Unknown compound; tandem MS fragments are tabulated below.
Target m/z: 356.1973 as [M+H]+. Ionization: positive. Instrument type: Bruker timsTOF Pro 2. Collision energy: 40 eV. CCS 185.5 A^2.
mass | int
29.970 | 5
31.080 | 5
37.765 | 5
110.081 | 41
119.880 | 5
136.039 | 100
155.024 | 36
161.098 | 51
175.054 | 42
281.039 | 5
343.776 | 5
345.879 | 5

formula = C20H25N3O3
groups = amide; phenol; tertiary amine; benzene ring; pyridine; morpholine
smiles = Cc1cc(O)nc(C(=O)N(C)CC2OCCN(C)C2c2ccccc2)c1
name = 6-hydroxy-N,4-dimethyl-N-{[(2S,3S)-4-methyl-3-phenylmorpholin-2-yl]methyl}pyridine-2-carboxamide
